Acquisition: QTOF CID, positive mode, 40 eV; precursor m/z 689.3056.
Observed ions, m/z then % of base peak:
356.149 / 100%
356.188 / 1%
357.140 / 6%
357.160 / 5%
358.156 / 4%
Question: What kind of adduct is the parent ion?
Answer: [2M+Na]+
Question: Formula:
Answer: C19H19N5O
Question: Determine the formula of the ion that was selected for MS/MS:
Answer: C38H38N10NaO2+
Question: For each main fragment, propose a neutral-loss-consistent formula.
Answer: 356.149 C19H19N5NaO+
